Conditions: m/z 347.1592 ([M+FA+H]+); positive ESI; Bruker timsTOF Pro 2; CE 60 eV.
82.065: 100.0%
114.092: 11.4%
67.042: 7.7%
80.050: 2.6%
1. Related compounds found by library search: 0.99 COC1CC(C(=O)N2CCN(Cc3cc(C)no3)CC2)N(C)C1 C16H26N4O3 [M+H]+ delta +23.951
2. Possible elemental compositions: C13H24F3O2P (-0.5 ppm), C17H20N2O3 (-3.2 ppm), C10H20N8OS (-5.4 ppm), C10H26ClN4O2P (-5.8 ppm); 30 CHNOPSFCl formulas within 10 ppm
3. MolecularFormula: C17H20N2O3
4. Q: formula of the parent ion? C18H23N2O5+
5. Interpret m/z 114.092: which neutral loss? C12H11NO4
6. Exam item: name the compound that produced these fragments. 5-{1-[(2,3-dihydro-1,4-benzodioxin-2-yl)methyl]pyrrolidin-2-yl}-3-methyl-1,2-oxazole
7. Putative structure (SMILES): c12ccccc1OC(CN1CCCC1c1cc(C)no1)CO2
